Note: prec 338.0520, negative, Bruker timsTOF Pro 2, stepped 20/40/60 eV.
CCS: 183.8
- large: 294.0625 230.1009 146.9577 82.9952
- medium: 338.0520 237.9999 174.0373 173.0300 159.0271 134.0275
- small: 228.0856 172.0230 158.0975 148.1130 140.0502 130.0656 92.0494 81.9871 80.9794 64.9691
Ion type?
[M-H]-
Possible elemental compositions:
C10H9F4N5O4 (+0.6 ppm), C15H17NO4S2 (-1.8 ppm), C13H14N3O6P (-8.1 ppm); 95 CHNOPSFCl formulas within 10 ppm
Q: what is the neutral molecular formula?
C15H17NO4S2
Structural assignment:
CCCCN(c1ccccc1C(=O)O)S(=O)(=O)c1ccsc1
